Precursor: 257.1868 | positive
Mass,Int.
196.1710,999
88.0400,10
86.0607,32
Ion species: [M+H]+
Molecular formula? C13H24N2O3
What's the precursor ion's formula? C13H25N2O3+
Unsaturation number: 3
Structure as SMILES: CC1(C)CCC(CC(=O)NCCOC(N)=O)CC1
MS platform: Bruker timsTOF Pro 2
Which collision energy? stepped 20/40/60 eV
CCS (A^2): 164.3
